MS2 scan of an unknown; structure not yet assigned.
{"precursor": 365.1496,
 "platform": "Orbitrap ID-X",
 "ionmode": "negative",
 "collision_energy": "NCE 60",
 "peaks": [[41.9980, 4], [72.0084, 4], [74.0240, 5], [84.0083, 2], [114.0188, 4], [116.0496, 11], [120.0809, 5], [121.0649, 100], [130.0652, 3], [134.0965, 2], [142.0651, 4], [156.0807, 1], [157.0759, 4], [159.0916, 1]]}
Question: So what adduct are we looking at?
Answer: [M-H]-
Question: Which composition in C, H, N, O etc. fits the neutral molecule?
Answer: C21H22N2O4
Question: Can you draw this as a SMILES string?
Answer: Cc1ccc(C)c(OCC(=O)NC(Cc2c[nH]c3ccccc23)C(=O)O)c1
